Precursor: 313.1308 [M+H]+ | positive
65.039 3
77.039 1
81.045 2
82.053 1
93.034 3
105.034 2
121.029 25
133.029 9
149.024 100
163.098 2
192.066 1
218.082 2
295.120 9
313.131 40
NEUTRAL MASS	312.1222
FORMULA	C16H16N4O3
SMILES	O=C(O)c1cccc(C(=O)N2CCN(c3cnccn3)CC2)c1
INSTRUMENT	Bruker timsTOF Pro 2
COLLISION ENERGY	20/40/60 eV combined
CCS	165.8
